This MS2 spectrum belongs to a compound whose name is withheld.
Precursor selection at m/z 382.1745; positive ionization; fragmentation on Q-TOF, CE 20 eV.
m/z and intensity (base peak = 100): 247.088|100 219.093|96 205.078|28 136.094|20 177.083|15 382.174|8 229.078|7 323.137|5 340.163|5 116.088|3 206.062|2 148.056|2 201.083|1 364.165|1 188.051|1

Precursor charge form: [M+H]+
From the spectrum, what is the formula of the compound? C19H22F3N3O2
Structure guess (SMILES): CC(=O)NC(Cc1c[nH]c2cc(F)ccc12)C(=O)NC1CCC(F)(F)CC1
Name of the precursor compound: N-(4,4-difluorocyclohexyl)-2-acetamido-3-(6-fluoro-1H-indol-3-yl)propanamide
